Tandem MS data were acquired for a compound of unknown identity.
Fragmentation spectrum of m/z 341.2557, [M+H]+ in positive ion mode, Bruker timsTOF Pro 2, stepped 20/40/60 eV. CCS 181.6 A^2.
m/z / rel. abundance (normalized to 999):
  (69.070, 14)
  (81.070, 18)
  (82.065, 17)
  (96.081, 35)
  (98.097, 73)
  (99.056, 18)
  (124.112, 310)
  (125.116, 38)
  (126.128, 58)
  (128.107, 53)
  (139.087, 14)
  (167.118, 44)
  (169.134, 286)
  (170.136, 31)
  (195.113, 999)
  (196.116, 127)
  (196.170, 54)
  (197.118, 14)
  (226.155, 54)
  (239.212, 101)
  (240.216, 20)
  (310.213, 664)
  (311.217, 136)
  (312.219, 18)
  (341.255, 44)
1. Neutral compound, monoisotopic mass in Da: 340.2474
2. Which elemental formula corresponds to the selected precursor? C17H33N4O3+
3. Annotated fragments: 310.213 C16H28N3O3+, 239.212 C14H27N2O+, 195.113 C10H15N2O2+, 169.134 C9H17N2O+, 124.112 C8H14N+
4. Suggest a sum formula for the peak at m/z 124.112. C8H14N+
5. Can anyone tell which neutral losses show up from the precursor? CH5N (methylamine) to 310.213
6. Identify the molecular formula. C17H32N4O3
7. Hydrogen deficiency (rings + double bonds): 4
8. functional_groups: amide; tertiary amine; urea; piperidine; morpholine
9. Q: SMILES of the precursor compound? CNC(=O)NC(=O)C(C)N1CCC(CN2CC(C)OC(C)C2)CC1
